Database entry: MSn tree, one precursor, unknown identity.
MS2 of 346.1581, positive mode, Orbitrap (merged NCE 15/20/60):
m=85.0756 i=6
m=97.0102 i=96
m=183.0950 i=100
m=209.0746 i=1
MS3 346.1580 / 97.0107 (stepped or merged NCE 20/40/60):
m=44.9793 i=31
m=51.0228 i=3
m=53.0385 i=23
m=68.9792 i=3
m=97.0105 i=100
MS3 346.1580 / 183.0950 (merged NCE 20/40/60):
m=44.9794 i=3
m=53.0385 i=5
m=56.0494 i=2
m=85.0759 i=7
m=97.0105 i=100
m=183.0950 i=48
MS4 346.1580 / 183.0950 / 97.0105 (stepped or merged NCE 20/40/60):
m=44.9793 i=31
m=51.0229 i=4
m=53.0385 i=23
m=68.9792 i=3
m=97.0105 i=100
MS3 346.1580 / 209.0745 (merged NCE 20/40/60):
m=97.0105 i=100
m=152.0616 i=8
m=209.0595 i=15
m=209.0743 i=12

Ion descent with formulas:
C18H24N3O2S+, minus C13H19N3O2 gives C5H5S+
C18H24N3O2S+, minus C9H9NO2 gives C9H15N2S+, minus C4H10N2 gives C5H5S+
C18H24N3O2S+, minus C8H11NO gives C10H13N2OS+
1. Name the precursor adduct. [M+H]+
2. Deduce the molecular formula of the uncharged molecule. C18H23N3O2S
3. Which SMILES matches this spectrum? CCOc1ccc(NC(=O)N2CCN(Cc3ccsc3)CC2)cc1
